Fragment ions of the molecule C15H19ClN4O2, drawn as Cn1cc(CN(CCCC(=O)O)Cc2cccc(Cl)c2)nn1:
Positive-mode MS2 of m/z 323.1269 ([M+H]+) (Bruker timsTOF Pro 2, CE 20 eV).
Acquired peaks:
strong (>30%): 323.126 [C15H20ClN4O2+] 97.077 295.121
medium (5-30%): 228.078 [C11H15ClNO2+] 68.049 [C4H6N+] 125.015 [C7H6Cl+] 240.078 [C12H15ClNO2+] 169.098 197.102 [C8H13N4O2+] 170.106 295.114 125.019
weak (<5%): 170.110 210.066 210.069 [C11H13ClNO+] 96.057 [C4H6N3+] 305.115 [C15H18ClN4O+]
CCS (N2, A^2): 171.6
